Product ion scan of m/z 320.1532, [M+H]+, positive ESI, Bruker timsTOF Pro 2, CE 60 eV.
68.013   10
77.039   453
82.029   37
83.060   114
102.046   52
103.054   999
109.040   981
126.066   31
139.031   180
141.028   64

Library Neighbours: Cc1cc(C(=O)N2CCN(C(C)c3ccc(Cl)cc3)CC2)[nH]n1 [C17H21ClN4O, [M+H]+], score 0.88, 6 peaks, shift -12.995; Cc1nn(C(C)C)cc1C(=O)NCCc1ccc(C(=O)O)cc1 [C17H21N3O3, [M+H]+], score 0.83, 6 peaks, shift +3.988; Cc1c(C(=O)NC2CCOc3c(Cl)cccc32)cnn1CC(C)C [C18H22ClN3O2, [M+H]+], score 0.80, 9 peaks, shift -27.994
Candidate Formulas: C13H23FN3O3P (-0.6 ppm), C17H22ClN3O (+2.5 ppm), C11H24ClF2N3O3 (-4.7 ppm), C12H24F3NO3S (+9.5 ppm); 33 CHNOPSFCl formulas within 10 ppm
Formula: C17H22ClN3O
Diagnostic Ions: 77.039 = phenyl
Groups: amide, benzene ring, pyrazole, aryl chloride
Smiles: Cc1c(C(=O)NC(C)c2cccc(Cl)c2)cnn1C(C)(C)C
